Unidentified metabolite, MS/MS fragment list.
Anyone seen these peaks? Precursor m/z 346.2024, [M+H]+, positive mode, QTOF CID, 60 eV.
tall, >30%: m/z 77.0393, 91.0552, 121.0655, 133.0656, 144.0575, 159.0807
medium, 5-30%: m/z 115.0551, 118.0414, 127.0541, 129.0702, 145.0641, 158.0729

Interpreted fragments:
159.0807 C11H11O+, 144.0575 C10H8O+, 133.0656 C9H9O+, 121.0655 C8H9O+, 91.0552 C7H7+
Determine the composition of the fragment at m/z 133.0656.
C9H9O+
Fragment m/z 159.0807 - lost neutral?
C9H17NO3
Which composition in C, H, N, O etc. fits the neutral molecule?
C20H27NO4
Structure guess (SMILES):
c1(C2(C(=O)N3CC(O)C(CO)C3)CC3(CCC3)C2)ccc(OC)cc1
